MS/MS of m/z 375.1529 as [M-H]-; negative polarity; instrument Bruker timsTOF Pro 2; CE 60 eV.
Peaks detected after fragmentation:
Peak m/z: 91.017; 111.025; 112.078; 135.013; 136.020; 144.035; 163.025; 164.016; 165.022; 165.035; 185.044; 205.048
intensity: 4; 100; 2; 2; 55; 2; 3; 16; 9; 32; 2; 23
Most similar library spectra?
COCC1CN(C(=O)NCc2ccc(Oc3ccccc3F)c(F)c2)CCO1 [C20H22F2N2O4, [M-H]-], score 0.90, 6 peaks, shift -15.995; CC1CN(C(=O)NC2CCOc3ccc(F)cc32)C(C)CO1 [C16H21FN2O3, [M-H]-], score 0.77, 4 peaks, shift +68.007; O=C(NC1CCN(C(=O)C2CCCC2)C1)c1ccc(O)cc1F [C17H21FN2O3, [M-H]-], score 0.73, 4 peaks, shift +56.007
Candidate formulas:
C20H22F2N2O3 (+0.9 ppm), C15H25F5N2OS (-1.6 ppm), C16H21FN8S (+2.1 ppm), C10H26ClFN8O2S (+7.9 ppm); 96 CHNOPSFCl formulas within 10 ppm
So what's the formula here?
C20H22F2N2O3
Assign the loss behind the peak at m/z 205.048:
C8H14N2O2
Enter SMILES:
CCC1COCCN1C(=O)NCc1ccc(Oc2ccccc2F)c(F)c1
Annotated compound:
3-ethyl-N-{[3-fluoro-4-(2-fluorophenoxy)phenyl]methyl}morpholine-4-carboxamide
